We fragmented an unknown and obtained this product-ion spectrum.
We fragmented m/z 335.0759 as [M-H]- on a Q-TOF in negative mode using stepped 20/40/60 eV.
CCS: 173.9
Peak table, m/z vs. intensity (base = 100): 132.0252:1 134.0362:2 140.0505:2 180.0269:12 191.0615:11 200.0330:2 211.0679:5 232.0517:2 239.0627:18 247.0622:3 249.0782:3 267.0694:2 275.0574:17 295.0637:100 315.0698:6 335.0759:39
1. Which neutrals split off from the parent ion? FH (hydrogen fluoride) to 315.0698
2. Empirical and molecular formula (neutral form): C15H11F3N4O2
3. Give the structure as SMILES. O=C(NC(c1ccccc1)C(F)(F)F)c1ccc2n[nH]c(=O)n2c1
4. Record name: 3-oxo-N-(2,2,2-trifluoro-1-phenylethyl)-2H,3H-[1,2,4]triazolo[4,3-a]pyridine-6-carboxamide
